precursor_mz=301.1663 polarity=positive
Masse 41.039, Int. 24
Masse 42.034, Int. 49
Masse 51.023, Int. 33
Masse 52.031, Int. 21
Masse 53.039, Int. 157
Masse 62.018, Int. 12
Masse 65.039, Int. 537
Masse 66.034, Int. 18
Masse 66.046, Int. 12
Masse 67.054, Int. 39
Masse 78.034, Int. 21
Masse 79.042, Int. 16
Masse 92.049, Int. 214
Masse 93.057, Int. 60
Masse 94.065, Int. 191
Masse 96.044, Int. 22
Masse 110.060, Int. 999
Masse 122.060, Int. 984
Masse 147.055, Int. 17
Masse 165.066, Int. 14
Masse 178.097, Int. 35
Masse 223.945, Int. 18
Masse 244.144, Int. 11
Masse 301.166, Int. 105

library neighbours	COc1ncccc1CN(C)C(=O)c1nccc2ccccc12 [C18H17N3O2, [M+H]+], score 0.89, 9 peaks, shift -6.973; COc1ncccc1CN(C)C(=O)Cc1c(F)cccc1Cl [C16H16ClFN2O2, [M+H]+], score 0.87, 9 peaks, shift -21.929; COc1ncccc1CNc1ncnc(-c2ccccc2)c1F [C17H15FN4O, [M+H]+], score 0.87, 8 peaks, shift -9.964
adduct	[M+H]+
neutral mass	300.1586
candidate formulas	C9H20N10S (-1.0 ppm), C16H20N4O2 (+1.3 ppm), C8H24N6O4S (+3.5 ppm), C14H25N2O3P (-4.2 ppm); 13 CHNOPSFCl formulas within 5 ppm
formula	C16H20N4O2
rdbe	9
smiles	COc1ncccc1CN(C)C(=O)c1n[nH]c2c1CCCC2
name	N-[(2-METHOXYPYRIDIN-3-YL)METHYL]-N-METHYL-4,5,6,7-TETRAHYDRO-1H-INDAZOLE-3-CARBOXAMIDE
instrument	Orbitrap ID-X, MSn scans merged into one pseudo-MS2
collision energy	merged NCE 20/30/40/60
